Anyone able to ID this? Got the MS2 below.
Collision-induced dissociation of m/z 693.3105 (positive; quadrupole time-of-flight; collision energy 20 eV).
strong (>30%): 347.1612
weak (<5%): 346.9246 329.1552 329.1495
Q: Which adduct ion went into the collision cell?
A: [2M+H]+
Q: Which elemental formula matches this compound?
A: C18H22N2O5
Q: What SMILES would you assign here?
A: CC(Oc1ccccc1C#N)C(=O)N(CCC(=O)O)CC1CCCO1
